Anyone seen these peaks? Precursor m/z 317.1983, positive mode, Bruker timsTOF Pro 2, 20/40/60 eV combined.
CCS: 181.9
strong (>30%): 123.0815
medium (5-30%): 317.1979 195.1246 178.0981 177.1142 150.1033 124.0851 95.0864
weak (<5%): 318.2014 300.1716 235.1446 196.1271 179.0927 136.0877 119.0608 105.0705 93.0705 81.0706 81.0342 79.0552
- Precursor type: [M+H]+
- Suggest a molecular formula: C17H24N4O2
- What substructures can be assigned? amide; lactam; pyrazole
- Identify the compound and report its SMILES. Cn1nccc1C1NC(=O)CCC1NC(=O)C=C1CCCCC1
- What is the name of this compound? 2-cyclohexylidene-N-[(2R,3R)-2-(1-methyl-1H-pyrazol-5-yl)-6-oxopiperidin-3-yl]acetamide
